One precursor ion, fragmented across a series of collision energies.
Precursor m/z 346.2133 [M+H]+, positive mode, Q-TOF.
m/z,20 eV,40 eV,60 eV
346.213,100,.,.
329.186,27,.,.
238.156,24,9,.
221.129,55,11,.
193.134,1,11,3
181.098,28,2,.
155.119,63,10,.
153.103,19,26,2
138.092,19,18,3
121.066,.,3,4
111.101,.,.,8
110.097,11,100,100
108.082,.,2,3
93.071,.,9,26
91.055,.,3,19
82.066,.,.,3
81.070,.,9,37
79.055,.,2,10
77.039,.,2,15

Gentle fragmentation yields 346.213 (C19H28N3O3+) as the main ion, while stronger fragmentation makes 110.097 (C7H12N+) the main ion.
Q: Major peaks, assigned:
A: 329.186 C19H25N2O3+; 238.156 C12H20N3O2+; 221.129 C12H17N2O2+; 193.134 C11H17N2O+; 181.098 C9H13N2O2+; 155.119 C8H15N2O+; 153.103 C8H13N2O+; 138.092 C8H12NO+
Q: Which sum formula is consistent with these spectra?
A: C19H27N3O3
Q: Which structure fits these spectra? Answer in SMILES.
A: Cc1cccc(OCC(C)NC(=O)N2CC3CCCC3(C(N)=O)C2)c1
